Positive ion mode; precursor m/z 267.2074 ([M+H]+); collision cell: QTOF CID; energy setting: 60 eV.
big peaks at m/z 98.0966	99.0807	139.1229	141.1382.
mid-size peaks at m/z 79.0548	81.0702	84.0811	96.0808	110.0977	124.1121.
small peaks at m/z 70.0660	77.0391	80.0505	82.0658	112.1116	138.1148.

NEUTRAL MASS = 266.1994
PRECURSOR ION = C15H27N2O2+
FRAGMENTS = 141.1382 C8H17N2+, 139.1229 C8H15N2+, 99.0807 C6H11O+, 98.0966 C6H12N+, 81.0702 C6H9+
FORMULA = C15H26N2O2
NAME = 2-(2-methyloxane-2-carbonyl)-octahydro-1H-pyrido[1,2-a]pyrazine
SMILES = CC1(C(=O)N2CCN3CCCCC3C2)CCCCO1
